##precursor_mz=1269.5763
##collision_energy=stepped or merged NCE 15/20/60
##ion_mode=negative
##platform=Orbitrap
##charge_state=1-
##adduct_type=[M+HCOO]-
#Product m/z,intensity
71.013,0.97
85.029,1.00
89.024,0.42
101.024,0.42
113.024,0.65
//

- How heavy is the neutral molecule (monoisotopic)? 1224.5775
- Which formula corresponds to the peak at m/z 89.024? C3H5O3-
- Any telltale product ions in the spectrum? 113.024 = hexuronic-acid or hexose ring fragment
- Formula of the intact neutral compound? C57H92O28
- Biosynthetic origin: Terpenoids; Triterpenoids
- What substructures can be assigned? ester, alcohol, glycoside
- Give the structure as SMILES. CC1OC(OC2C(OC(=O)C34CCC(C)(C)CC3C3=CCC5C6(C)CC(O)C(OC7OC(CO)C(O)C(O)C7O)C(C)(CO)C6C(O)CC5(C)C3(C)CC4O)OCC(O)C2O)C(O)C(O)C1OC1OCC(O)C(OC2OCC(O)(CO)C2O)C1O
- What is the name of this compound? Butyroside B
